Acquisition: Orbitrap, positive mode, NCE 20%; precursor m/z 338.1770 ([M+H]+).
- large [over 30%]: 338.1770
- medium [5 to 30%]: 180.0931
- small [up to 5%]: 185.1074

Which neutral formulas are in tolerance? C15H25F2NO5 (-1.1 ppm), C19H20FN5 (-1.6 ppm), C14H29ClN3O2P (+3.4 ppm), C13H25ClFN5O2 (+4.9 ppm); 16 CHNOPSFCl formulas within 5 ppm. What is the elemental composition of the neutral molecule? C19H20FN5. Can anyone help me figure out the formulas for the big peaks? 180.0931 C9H11FN3+. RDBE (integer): 12. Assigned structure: CCc1ncnc(N2CC(n3c(C4CC4)nc4ccccc43)C2)c1F.
